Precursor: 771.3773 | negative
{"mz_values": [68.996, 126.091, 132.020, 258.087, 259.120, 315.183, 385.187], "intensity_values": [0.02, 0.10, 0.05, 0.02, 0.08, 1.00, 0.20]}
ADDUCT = [2M-H]-
FORMULA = C18H25F3N4O2
FRAGMENTS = 315.183 C17H23N4O2-, 259.120 C13H15N4O2-, 132.020 C6H2N3O-
SMILES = CC(C)(C)n1cc(C#N)cc1NC(=O)N1CCC(C(C)(O)C(F)(F)F)CC1
INSTRUMENT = Bruker timsTOF Pro 2
COLLISION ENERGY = 60 eV
CCS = 268.8
